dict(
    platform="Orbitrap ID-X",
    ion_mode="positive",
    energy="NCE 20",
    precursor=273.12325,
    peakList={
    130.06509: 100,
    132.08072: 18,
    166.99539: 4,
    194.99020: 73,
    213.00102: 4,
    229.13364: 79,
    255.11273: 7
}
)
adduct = [M+H]+
formula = C15H16N2O3
smiles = O=C(O)c1cn(CC(=O)N2CCCC2)c2ccccc12
